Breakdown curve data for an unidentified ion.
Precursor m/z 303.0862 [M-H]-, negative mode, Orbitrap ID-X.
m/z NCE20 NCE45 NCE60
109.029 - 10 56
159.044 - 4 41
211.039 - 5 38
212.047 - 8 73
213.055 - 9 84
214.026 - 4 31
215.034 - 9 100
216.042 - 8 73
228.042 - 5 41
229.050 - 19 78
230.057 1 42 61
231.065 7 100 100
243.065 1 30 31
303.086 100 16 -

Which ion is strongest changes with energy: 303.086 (C16H15O6-) at the low end, 231.065 (C13H11O4-) at the high end.
Q: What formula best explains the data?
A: C16H16O6
Q: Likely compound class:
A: Organooxygen compounds / Ethers
Q: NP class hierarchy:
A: Shikimates and Phenylpropanoids; Isoflavonoids
Q: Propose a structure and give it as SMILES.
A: OCC1(O)COc2cc(O)ccc2-c2cc(O)c(O)cc2C1
Q: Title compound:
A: (R)-7-(Hydroxymethyl)-7,8-dihydro-6H-dibenzo[b,d]oxocine-3,7,10,11-tetraol
